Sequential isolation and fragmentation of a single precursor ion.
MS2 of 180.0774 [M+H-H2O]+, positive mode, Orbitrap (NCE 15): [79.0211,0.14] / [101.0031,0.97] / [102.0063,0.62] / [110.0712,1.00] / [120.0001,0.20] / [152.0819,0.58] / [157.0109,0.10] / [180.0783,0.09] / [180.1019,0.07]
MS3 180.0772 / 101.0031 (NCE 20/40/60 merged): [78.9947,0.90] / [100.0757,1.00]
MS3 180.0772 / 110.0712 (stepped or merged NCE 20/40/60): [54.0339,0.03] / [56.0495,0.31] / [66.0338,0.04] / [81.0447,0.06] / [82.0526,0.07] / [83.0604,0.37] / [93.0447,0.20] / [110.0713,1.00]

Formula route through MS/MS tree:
C8H10N3O2+, minus C3H2O2 gives C5H8N3+
1. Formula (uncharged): C8H11N3O3
2. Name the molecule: N-Acetyl-L-histidine
3. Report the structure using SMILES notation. CC(=O)NC(Cc1cnc[nH]1)C(=O)O
4. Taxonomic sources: Caenorhabditis elegans
